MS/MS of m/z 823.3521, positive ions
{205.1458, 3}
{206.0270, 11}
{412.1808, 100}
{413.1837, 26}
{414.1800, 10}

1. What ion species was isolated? [2M+H]+
2. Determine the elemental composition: C21H25N5O2S
3. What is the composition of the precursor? C42H51N10O4S2+
4. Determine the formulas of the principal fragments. 206.0270 C10H8NO2S+
5. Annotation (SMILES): CC1Sc2ccc(C(=O)N3CCC(c4nnc5n4CCCC5)CC3)cc2NC1=O
6. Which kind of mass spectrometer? Bruker timsTOF Pro 2
7. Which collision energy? 60 eV
8. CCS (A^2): 266.1
